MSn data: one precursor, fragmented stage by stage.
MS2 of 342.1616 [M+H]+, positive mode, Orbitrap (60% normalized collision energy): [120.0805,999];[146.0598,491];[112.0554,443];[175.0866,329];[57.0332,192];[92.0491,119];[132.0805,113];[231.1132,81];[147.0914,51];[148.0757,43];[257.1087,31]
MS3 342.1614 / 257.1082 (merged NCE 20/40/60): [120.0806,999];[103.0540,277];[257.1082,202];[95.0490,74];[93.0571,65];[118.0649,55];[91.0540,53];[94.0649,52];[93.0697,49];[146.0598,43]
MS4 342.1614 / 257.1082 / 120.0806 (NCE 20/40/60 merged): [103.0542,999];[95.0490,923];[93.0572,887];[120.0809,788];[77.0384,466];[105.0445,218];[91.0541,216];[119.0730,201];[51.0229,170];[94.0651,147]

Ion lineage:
C19H21FN3O2+, minus C4H7NO gives C15H14FN2O+, minus C7H4FNO gives C8H10N+
Question: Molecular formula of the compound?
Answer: C19H20FN3O2
Question: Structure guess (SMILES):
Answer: CCC(=O)N1CCc2ccc(NC(=O)Nc3ccccc3F)cc2C1
